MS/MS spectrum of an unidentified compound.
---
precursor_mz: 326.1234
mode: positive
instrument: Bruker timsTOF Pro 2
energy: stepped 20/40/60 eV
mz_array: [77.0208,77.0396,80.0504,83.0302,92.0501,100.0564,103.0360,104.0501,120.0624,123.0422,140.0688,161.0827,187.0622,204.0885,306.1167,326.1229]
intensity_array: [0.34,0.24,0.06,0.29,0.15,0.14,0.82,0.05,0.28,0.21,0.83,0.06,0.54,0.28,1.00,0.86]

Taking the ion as [M+H]+, the neutral mass is 326.1234 - 1.0073 = 325.1161 Da.
Taking C14H14F3N5O from the 44 candidates at 10 ppm (+3.3 ppm error, RDBE 9).
Diagnostic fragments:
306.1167 C14H14F2N5O+, loss of hydrogen fluoride (FH)
204.0885 C9H10N5O+, loss of C5H5F3
187.0622 C9H7N4O+, loss of C5H8F3N
140.0688 C5H9F3N+, loss of C9H6N4O
123.0422 C5H6F3+, loss of C9H9N5O
120.0624 C5H8F2N+, loss of C9H7FN4O
103.0360 C5H5F2+, loss of C9H10FN5O
100.0564 C5H7FN+, loss of C9H8F2N4O
77.0208 C3H3F2+, loss of C11H12FN5O
Which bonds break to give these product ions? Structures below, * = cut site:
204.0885 *NC(=O)Nc1cnn(-c2ccccc2)n1
187.0622 *C(=O)Nc1cnn(-c2ccccc2)n1
140.0688 *NCC1CC1C(F)(F)F
123.0422 *CC1CC1C(F)(F)F
Result: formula C14H14F3N5O, SMILES O=C(NCC1CC1C(F)(F)F)Nc1cnn(-c2ccccc2)n1
